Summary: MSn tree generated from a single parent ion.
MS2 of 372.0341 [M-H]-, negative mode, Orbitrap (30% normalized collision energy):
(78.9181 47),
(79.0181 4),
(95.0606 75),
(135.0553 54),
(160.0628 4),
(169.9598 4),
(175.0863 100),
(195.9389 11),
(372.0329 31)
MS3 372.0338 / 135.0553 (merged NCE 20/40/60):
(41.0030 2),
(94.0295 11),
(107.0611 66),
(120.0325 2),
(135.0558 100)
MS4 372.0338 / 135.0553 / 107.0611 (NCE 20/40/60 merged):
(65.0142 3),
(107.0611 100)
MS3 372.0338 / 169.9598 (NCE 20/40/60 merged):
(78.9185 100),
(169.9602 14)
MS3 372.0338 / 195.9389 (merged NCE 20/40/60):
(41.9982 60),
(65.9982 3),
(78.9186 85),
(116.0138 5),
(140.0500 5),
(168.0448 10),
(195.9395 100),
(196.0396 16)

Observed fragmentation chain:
C17H15BrN3O2-, minus C11H10N2O2 gives C6H5BrN-
C17H15BrN3O2-, minus C10H12N2O gives C7H3BrNO-
formula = C17H16BrN3O2
smiles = Cc1cc(C)n(Cc2ccc(C(=O)Nc3cccc(Br)c3)o2)n1
